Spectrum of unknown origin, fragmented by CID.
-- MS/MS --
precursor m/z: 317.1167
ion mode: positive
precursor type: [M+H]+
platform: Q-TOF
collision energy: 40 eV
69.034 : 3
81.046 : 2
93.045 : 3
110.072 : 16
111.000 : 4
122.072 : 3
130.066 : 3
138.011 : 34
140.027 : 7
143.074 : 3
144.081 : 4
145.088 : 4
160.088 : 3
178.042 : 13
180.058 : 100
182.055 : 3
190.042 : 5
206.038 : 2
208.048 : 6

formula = C16H17ClN4O
smiles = O=C(NCc1ncccn1)C1CCN(c2ccccc2Cl)C1
name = 1-(2-chlorophenyl)-N-[(pyrimidin-2-yl)methyl]pyrrolidine-3-carboxamide
